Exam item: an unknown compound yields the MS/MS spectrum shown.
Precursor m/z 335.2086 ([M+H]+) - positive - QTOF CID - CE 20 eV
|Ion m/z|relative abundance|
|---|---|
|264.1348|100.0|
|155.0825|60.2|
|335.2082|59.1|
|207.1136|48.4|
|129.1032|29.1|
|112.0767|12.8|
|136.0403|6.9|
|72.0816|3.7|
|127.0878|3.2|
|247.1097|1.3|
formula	C17H26N4O3
smiles	NC(=O)C1CCN(C(=O)NCC(c2ccco2)N2CCCC2)CC1
